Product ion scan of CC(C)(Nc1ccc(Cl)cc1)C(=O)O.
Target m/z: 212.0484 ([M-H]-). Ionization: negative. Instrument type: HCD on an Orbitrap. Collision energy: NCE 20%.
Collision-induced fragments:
212.0479 100 C10H11ClNO2-
168.0581 4 C9H11ClN-
166.0424 3 C9H9ClN-
126.0112 8 C6H5ClN-
